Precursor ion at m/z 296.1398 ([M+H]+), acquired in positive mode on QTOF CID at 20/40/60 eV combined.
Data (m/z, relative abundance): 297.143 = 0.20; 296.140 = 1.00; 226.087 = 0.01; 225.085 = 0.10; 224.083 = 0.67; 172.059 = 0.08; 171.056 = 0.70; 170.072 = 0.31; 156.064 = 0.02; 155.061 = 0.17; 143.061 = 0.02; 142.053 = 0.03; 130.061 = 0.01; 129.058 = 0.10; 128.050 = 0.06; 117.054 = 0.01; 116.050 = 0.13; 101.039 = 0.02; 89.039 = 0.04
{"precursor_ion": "C17H18N3O2+", "fragments": "224.083 C13H10N3O+; 170.072 C10H8N3+; 129.058 C9H7N+", "formula": "C17H17N3O2", "smiles": "CCOC1CC(c2nc(-c3ccc4ncccc4c3)no2)C1"}
